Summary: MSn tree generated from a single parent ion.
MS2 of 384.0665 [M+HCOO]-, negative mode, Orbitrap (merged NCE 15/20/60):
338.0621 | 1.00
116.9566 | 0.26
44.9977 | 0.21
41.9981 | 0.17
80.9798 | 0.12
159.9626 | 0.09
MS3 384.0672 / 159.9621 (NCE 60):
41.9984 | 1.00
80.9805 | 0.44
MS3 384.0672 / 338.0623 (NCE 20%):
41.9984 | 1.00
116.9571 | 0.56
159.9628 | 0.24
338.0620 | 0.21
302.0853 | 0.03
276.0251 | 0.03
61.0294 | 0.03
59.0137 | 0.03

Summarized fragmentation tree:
C17H19ClNO5S-, minus C12H16O4 gives C5H3ClNOS-
C17H19ClNO5S-, minus CH2O2 gives C16H17ClNO3S-
Q: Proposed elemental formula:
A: C16H18ClNO3S
Q: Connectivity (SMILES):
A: N(CC(OCCO)c1ccc(C)cc1)C(=O)c1ccc(Cl)s1
